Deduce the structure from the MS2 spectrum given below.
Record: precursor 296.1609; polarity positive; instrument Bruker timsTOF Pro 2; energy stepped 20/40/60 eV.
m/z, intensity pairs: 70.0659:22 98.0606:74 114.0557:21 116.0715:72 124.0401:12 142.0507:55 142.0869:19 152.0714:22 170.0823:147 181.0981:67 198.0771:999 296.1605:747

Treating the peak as [M+H]+ leaves a neutral of 296.1609 - 1.0073 = 295.1536 Da.
Got 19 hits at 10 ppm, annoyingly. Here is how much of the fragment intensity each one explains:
C14H21N3O4 +1.4 ppm, 100%
C12H23F2N3OS +2.1 ppm, 86%
C8H22N7O3P +4.9 ppm, 98%
best_formula=C14H21N3O4 ppm_error=+1.4 rdbe=6
Fragments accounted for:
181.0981 C9H13N2O2+, loss of C5H9NO2
170.0823 C8H12NO3+, loss of C6H10N2O
142.0507 C6H8NO3+, loss of C8H14N2O
116.0715 C5H10NO2+, loss of C9H12N2O2
98.0606 C5H8NO+, loss of C9H14N2O3
Pieces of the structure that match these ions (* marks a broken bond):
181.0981 *C(=O)CCc1nc(C(C)(C)C)no1
170.0823 *CCC(=O)N1CCC(C(=O)O)C1
142.0507 *C(=O)N1CCC(C(=O)O)C1
116.0715 *N1CCC(C(=O)O)C1
Note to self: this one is C(CC(=O)N1CCC(C(=O)O)C1)c1nc(C(C)(C)C)no1, C14H21N3O4.
